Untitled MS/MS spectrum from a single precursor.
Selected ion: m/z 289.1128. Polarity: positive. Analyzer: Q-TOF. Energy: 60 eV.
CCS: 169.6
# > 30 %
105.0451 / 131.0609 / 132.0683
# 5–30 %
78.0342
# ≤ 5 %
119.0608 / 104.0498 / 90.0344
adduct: [M+H]+
fragments: 132.0683 C8H8N2+, 131.0609 C8H7N2+, 105.0451 C6H5N2+
formula: C14H16N4OS
rdbe: 9
groups: thioether; pyridine; imidazole
smiles: CC(C)(C)c1nnc(SCc2cn3ccccc3n2)o1
